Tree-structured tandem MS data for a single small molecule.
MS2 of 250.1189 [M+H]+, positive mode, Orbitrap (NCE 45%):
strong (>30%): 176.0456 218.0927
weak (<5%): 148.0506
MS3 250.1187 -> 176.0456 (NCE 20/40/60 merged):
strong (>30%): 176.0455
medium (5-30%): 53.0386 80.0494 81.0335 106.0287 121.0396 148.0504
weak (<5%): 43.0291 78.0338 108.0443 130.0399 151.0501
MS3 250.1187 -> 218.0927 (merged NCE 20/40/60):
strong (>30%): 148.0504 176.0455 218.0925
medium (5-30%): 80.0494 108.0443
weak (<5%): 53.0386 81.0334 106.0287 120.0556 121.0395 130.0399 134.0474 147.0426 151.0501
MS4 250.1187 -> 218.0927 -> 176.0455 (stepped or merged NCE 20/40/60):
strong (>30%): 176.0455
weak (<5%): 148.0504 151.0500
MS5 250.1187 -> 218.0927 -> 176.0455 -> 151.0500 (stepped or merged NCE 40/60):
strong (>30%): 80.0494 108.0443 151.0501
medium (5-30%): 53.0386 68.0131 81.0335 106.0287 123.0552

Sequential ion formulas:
C12H16N3O3+ -(C4H10O)-> C8H6N3O2+
C12H16N3O3+ -(CH4O)-> C11H12N3O2+ -(C3H6)-> C8H6N3O2+
Formula	C12H15N3O3
Smiles	CCCOc1ccc2nc(NC(=O)OC)[nH]c2c1
Name	Oxibendazole
